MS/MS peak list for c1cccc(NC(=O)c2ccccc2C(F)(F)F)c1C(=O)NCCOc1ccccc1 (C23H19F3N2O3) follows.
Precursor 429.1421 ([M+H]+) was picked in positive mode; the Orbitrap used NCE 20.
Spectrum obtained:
M/Z  RA  assignment
44.049  6  C2H6N+
138.091  69  C8H12NO+
272.052  14  C15H8F2NO2+
292.058  100  C15H9F3NO2+
